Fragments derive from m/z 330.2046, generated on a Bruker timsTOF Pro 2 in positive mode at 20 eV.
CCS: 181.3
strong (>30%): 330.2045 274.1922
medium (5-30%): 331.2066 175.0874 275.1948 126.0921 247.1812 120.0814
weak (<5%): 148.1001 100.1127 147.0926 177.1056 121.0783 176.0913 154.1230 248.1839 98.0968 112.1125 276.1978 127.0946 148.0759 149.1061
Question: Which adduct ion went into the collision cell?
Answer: [M+H]+
Question: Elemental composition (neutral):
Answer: C16H23N7O
Question: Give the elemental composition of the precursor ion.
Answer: C16H24N7O+
Question: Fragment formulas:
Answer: 148.1001 C9H12N2+, 126.0921 C7H12NO+, 120.0814 C8H10N+
Question: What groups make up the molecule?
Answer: amide, piperidine
Question: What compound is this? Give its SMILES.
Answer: C1CCCN(C(=O)C2CCCN(c3ccc4nnnn4n3)C2)CC1
